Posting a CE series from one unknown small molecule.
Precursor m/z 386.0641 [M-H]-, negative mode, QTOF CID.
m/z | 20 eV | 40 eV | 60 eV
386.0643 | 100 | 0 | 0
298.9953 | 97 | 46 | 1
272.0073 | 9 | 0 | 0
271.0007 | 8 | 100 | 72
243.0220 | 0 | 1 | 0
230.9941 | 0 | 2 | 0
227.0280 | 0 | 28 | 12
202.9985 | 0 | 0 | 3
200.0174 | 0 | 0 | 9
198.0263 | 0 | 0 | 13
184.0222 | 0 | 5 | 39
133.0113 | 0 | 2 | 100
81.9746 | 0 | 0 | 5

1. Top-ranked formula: C18H17N3O3S2
2. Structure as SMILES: O=C(CSc1nc(O)c2c(-c3ccccc3)csc2n1)N1CCOCC1
